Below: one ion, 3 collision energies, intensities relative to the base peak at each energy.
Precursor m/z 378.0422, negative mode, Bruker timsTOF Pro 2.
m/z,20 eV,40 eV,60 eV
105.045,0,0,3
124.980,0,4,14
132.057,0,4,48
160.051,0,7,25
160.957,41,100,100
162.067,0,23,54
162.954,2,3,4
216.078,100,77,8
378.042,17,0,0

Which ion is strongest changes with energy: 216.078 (C11H10N3O2-) at the low end, 160.957 (C6H3Cl2O-) at the high end.
adduct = [M-H]-
fragments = 216.078 C11H10N3O2-; 162.067 C8H8N3O-; 160.957 C6H3Cl2O-; 160.051 C8H6N3O-; 132.057 C7H6N3-; 124.980 C6H2ClO-
formula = C17H15Cl2N3O3
smiles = Cc1ccnc2c1NC(=O)CN2C(=O)C(C)Oc1cccc(Cl)c1Cl
